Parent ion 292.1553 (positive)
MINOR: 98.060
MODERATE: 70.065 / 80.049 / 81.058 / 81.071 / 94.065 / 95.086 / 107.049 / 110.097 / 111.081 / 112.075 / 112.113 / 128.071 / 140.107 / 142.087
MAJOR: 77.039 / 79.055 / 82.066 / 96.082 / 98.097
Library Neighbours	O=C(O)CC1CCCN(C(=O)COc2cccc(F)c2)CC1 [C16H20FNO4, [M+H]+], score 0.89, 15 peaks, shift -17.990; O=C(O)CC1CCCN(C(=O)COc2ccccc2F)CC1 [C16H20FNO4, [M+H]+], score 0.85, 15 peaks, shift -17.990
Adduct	[M+H]+
Formula	C16H21NO4
Fragments	96.082 C6H10N+, 82.066 C5H8N+, 77.039 C6H5+
Diagnostic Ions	77.039 = phenyl
Smiles	O=C(O)CC1CCCN(C(=O)COc2ccccc2)CC1
Instrument	Bruker timsTOF Pro 2
Collision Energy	60 eV
